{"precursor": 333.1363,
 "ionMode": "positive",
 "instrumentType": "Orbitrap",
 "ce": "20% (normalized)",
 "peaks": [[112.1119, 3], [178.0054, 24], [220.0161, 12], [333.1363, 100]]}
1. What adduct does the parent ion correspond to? [M+H]+
2. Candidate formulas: C18H21ClN2O2 (-0.4 ppm), C10H25ClN4O4S (+1.6 ppm), C9H25N4O5PS (+2.1 ppm), C15H22ClFN2O3 (-3.8 ppm), C10H18FN8O2P (+4.8 ppm); 28 CHNOPSFCl formulas within 5 ppm
3. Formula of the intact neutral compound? C18H21ClN2O2
4. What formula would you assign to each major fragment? 220.0161 C11H7ClNO2+, 178.0054 C9H5ClNO+, 112.1119 C7H14N+
5. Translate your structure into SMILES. Cc1onc(-c2ccccc2Cl)c1C(=O)N1CC(C)CC(C)C1
